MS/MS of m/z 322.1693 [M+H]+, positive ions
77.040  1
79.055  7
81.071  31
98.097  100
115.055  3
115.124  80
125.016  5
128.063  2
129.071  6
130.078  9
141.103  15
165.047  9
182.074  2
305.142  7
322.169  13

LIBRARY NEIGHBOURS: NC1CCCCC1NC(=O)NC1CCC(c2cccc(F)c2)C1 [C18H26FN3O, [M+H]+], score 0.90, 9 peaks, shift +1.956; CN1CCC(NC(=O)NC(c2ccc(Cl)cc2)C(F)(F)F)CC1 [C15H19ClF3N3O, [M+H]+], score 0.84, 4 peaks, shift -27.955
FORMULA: C17H24ClN3O
FRAGMENTS: 115.124 C6H15N2+, 98.097 C6H12N+, 81.071 C6H9+
SMILES: NC1CCCCC1NC(=O)NC1CC(c2ccc(Cl)cc2)C1
INSTRUMENT: Bruker timsTOF Pro 2
COLLISION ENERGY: 20/40/60 eV combined
